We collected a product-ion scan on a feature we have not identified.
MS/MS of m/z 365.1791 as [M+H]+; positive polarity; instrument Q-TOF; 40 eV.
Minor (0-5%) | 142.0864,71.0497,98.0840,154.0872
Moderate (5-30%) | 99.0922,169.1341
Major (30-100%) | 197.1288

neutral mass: 364.1711
formula: C18H22F2N4O2
rdbe: 9
smiles: c1ccc2nc(CN3CCN(C(=O)C4CCCO4)CC3)n(C(F)F)c2c1
name: 1-(difluoromethyl)-2-{[4-(oxolane-2-carbonyl)piperazin-1-yl]methyl}-1H-1,3-benzodiazole
